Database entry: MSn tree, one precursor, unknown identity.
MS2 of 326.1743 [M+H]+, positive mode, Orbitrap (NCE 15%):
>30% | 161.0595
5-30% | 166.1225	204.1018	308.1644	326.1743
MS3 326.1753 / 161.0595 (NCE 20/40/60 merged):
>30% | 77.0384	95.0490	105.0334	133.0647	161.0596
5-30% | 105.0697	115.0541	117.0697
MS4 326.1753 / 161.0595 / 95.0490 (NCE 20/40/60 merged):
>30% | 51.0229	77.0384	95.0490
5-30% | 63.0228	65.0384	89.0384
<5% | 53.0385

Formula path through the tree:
C20H24NO3+, minus C10H15NO gives C10H9O2+
Formula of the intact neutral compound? C20H23NO3. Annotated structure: Cc1cccc(C)c1OCCNC(=O)CCC(=O)c1ccccc1.
